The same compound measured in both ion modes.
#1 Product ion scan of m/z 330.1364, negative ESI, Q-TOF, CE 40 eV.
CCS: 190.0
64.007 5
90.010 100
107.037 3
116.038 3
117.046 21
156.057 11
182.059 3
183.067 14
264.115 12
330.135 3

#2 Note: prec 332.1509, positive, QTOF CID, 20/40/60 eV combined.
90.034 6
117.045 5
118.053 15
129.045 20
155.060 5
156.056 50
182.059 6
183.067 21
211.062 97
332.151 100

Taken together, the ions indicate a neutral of 331.1437 from 330.1364 as [M-H]-; 331.1436 from 332.1509 as [M+H]+.
Formula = C19H17N5O
Fragments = from the [M-H]- precursor, 183.067 C10H7N4-, 156.057 C9H6N3-, 90.010 C4N3-, 64.007 C3N2-
Smiles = Cc1cc(C)cc(NC(=O)c2ccc(-n3ncc(C#N)c3N)cc2)c1
